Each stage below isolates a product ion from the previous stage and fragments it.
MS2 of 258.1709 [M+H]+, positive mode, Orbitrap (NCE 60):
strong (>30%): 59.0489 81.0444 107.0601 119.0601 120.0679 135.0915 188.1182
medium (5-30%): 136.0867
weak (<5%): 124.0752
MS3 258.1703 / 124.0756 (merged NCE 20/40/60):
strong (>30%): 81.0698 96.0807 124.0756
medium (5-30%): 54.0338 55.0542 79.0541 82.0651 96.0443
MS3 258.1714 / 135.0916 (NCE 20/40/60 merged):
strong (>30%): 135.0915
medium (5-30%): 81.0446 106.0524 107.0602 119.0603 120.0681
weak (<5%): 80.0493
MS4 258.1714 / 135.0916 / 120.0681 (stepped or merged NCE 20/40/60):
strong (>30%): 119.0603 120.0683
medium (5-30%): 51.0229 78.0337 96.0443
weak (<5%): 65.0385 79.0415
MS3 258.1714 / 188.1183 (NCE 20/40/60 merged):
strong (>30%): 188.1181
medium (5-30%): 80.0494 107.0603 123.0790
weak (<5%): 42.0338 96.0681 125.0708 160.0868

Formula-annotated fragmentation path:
C14H20N5+, minus C6H9N3 gives C8H11N2+, minus CH3 gives C7H8N2+
C14H20N5+, minus C3H6N2 gives C11H14N3+
Top-ranked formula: C14H19N5. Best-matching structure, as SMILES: Cc1cnc(C)c(N2CCC(c3ncc[nH]3)CC2)n1.
